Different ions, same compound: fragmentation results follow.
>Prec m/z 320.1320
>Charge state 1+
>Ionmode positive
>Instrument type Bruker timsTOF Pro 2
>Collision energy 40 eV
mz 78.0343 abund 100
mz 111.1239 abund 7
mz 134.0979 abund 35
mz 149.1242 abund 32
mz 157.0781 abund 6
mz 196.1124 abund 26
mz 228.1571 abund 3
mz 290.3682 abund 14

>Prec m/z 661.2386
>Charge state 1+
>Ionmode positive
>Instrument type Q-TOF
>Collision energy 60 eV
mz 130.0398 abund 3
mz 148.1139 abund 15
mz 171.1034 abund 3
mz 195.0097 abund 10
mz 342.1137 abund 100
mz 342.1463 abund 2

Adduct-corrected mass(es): 319.1247 from 320.1320 as [M+H]+, 319.1247 from 661.2386 as [2M+Na]+.
{"formula": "C17H21NO3S", "fragments": "from the [M+H]+ precursor, 134.0979 C9H12N+", "smiles": "CCN(c1cc(C)ccc1C)S(=O)(=O)c1ccccc1OC"}
